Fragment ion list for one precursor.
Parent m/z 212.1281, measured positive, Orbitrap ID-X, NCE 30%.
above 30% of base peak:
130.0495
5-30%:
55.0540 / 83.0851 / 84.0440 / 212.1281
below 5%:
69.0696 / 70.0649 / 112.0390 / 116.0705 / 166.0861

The [M+H]+ assignment implies a neutral mass of 212.1281 - 1.0073 = 211.1208 Da.
My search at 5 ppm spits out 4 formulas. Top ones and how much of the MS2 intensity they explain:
C11H17NO3 -0.1 ppm, 100%
C9H19F2NS +0.9 ppm, 84%
C5H18N5O2P +4.8 ppm, 15%
m/z 84.0440: C4H6NO+ (C11H17NO3); unassigned (C9H19F2NS).
C11H17NO3 is favoured by the fragmentation data (-0.1 ppm; RDBE 4).
With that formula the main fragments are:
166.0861 C9H12NO2+, loss of C2H6O
130.0495 C5H8NO3+, loss of C6H10
84.0440 C4H6NO+, loss of C7H12O2
83.0851 C6H11+, loss of C5H7NO3
69.0696 C5H9+, loss of C6H9NO3
55.0540 C4H7+, loss of C7H11NO3
Annotated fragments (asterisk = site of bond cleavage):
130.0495 *N1CC(C(=O)O)CC1=O
84.0440 *C1CC(=O)N(*)C1
83.0851 *C1CCCCC1
69.0696 *CCCCC*
Pretty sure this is 1-cyclohexyl-5-oxopyrrolidine-3-carboxylic acid, C11H17NO3, SMILES O=C(O)C1CC(=O)N(C2CCCCC2)C1.
